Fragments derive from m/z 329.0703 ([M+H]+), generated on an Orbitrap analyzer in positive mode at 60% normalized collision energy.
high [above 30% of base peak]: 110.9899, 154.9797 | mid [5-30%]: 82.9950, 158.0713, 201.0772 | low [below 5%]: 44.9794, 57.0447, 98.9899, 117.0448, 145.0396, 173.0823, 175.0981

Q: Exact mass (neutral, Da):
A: 328.0630
Q: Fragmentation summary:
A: 201.0772 C10H9N4O+; 154.9797 C6H3O3S+; 110.9899 C5H3OS+
Q: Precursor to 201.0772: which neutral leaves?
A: C5H4O2S
Q: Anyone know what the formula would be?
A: C15H12N4O3S
Q: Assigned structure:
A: c1(-c2n[nH]c(C)n2)cccc(NC(=O)c2ccc(C(=O)O)s2)c1
